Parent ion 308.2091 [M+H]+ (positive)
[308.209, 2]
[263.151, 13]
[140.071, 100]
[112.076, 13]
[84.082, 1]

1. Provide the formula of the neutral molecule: C15H25N5O2
2. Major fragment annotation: 263.151 C13H19N4O2+; 140.071 C7H10NO2+; 112.076 C6H10NO+
3. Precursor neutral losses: C2H7N (dimethylamine or ethylamine) to 263.151
4. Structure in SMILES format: n1cc(C(CNC(=O)CN2CCCCC2=O)N(C)C)cn1C
5. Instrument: Bruker timsTOF Pro 2
6. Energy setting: 20 eV
7. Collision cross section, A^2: 171.2
